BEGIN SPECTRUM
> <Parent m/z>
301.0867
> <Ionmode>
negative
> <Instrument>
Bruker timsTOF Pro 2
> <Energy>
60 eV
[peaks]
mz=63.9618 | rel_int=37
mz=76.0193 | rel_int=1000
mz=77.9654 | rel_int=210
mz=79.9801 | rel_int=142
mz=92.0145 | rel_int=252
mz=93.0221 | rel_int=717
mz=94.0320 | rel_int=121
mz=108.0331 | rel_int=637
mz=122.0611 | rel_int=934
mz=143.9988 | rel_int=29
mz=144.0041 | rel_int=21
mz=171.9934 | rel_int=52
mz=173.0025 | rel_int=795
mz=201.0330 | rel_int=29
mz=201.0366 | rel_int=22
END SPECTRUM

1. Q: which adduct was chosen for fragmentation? [M-H]-
2. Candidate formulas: C12H18N2O5S (+1.1 ppm), C18H13F3O (+7.0 ppm), C11H21F2O3PS (+7.5 ppm), C10H12F6N4 (-8.7 ppm); 58 CHNOPSFCl formulas within 10 ppm
3. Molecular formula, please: C12H18N2O5S
4. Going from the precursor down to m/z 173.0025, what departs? C7H12O2
5. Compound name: (2S)-2-(6-ethoxypyridine-3-sulfonamido)-3-methylbutanoic acid
6. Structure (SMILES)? CCOc1ccc(S(=O)(=O)NC(C(=O)O)C(C)C)cn1
